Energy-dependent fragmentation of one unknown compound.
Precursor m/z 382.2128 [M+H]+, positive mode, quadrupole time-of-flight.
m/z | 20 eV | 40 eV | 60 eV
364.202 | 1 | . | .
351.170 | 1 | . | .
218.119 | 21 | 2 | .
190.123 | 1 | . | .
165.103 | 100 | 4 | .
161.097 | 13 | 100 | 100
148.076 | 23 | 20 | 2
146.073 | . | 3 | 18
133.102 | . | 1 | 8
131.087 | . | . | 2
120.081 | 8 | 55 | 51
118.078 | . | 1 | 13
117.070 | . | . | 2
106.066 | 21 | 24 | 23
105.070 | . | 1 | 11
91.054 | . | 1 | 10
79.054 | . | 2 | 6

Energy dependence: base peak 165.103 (C9H13N2O+) at low CE -> 161.097 (C11H13O+) at high CE.
Question: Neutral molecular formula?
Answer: C22H27N3O3
Question: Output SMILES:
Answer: C(=O)(NCC(=O)NC(C(=O)NC)c1ccccc1)c1ccc(C(C)(C)C)cc1
Question: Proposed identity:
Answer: 2-{2-[(4-tert-butylphenyl)formamido]acetamido}-N-methyl-2-phenylacetamide
